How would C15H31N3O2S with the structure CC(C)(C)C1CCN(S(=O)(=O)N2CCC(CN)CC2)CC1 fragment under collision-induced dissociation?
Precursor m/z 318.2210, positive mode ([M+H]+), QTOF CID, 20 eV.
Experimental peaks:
96.0815 31
142.1597 999
177.0697 602
179.0671 32
301.1947 479
303.1934 38
318.2210 245
Collision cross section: 183.8
